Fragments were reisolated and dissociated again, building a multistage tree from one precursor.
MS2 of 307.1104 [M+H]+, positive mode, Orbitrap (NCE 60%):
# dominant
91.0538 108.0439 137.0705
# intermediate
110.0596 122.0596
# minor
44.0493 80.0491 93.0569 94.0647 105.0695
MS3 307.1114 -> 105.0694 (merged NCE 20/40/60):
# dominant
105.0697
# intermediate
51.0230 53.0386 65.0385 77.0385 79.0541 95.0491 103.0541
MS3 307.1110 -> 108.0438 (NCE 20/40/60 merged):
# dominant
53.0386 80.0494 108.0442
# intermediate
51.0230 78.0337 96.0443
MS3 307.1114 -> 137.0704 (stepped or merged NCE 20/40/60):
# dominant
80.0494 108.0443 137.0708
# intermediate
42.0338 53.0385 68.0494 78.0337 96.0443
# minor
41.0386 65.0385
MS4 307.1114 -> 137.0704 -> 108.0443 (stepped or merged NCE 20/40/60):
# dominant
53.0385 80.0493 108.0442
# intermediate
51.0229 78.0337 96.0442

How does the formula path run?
C15H19N2O3S+ -(C9H13NO2S)-> C6H6NO+
C15H19N2O3S+ -(C8H10O2S)-> C7H9N2O+ -(CH3N)-> C6H6NO+
Q: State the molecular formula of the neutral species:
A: C15H18N2O3S
Q: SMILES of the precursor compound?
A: COc1ncccc1CN(C)S(=O)(=O)Cc1ccccc1
Q: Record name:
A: N-[(2-METHOXYPYRIDIN-3-YL)METHYL]-N-METHYL-1-PHENYLMETHANESULFONAMIDE
